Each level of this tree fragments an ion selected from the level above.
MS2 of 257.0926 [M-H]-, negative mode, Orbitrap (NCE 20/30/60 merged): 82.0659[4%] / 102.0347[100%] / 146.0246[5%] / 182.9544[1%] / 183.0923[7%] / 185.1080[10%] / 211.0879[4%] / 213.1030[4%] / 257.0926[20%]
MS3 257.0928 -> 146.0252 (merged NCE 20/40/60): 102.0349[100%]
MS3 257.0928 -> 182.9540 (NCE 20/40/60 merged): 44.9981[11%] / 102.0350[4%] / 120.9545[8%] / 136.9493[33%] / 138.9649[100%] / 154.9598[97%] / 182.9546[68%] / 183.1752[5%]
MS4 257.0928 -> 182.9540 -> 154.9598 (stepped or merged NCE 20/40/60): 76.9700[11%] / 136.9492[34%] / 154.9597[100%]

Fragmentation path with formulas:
C14H13N2O3- -(C6H9NO)-> C8H4NO2-
formula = C14H14N2O3
smiles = C1CCN(C(=O)c2ccc(C#N)cc2)C(C(=O)O)C1
